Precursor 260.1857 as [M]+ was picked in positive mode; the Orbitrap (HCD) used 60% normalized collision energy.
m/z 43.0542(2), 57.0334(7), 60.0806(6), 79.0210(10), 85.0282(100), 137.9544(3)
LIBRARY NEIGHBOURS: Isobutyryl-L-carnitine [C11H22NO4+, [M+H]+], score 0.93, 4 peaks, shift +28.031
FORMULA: C13H26NO4+
FRAGMENTS: 85.0282 C4H5O2+, 60.0806 C3H10N+, 57.0334 C3H5O+
CLASS: Fatty acid esters
NP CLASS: Fatty acids > Fatty esters > Fatty acyl carnitines
GROUPS: carboxylic acid, ester, quaternary ammonium
NAME: (R)-3-CARBOXY-2-(HEXANOYLOXY)-N,N,N-TRIMETHYLPROPAN-1-AMINIUM
SMILES: CCCCCC(=O)OC(CC(=O)O)C[N+](C)(C)C
REPORTED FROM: Homo sapiens
